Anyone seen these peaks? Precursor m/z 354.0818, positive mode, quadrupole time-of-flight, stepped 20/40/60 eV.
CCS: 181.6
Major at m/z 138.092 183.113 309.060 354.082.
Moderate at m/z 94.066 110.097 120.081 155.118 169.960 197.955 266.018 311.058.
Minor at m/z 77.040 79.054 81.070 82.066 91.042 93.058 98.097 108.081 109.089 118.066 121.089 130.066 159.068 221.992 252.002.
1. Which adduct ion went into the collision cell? [M+H]+
2. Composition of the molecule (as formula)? C15H20BrN3O2
3. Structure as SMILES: CC(C(N)=O)N1CCC(C(=O)Nc2ccc(Br)cc2)CC1
